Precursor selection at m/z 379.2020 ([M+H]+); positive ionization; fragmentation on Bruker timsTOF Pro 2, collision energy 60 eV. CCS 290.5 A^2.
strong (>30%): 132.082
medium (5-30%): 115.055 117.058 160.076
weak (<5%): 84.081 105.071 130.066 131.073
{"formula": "C23H26N2O3", "smiles": "Cc1ccc(OC2CCN(C(=O)CN3C(=O)CCc4ccccc43)CC2)cc1", "name": "1-{2-[4-(4-methylphenoxy)piperidin-1-yl]-2-oxoethyl}-1,2,3,4-tetrahydroquinolin-2-one"}
